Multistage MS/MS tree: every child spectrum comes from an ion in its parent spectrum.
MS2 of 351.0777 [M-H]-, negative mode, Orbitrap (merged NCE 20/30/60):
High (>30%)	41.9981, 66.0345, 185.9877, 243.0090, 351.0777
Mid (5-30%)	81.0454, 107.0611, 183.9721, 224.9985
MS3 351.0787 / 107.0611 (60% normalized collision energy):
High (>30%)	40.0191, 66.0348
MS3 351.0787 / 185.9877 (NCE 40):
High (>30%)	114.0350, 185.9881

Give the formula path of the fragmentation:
C16H17Cl2N4O-, minus C10H10Cl2N2O gives C6H7N2-
C16H17Cl2N4O-, minus C8H11N3O gives C8H6Cl2N-
{"formula": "C16H18Cl2N4O", "smiles": "Cc1cc(C(=O)N2CCCN(c3ccc(Cl)c(Cl)c3)CC2)n[nH]1", "name": "1-(3,4-dichlorophenyl)-4-(3-methyl-1H-pyrazole-5-carbonyl)-1,4-diazepane"}
